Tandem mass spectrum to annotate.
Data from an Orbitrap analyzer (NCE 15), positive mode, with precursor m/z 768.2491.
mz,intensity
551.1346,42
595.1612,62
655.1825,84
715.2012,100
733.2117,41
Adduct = [M+NH4]+
Formula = C38H38O16
Np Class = Polyketides > Polycyclic aromatic polyketides > Angucyclines
Smiles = CC(=O)OC(C)C1C(C)(O)CC(=O)C23OC12C(=O)c1ccc(-c2ccc4c(c2O)C(O)C25OC2(C4=O)C(C(C)OC(C)=O)C(C)(O)CC5=O)c(O)c1C3O
Name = Julichrome Q3-3
